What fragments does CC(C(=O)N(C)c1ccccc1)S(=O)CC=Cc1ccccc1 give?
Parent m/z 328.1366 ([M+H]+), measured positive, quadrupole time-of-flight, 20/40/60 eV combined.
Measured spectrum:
91.0548 = 16 = C7H7+; 115.0546 = 34 = C9H7+; 117.0704 = 100 = C9H9+
Ion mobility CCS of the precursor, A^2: 173.3
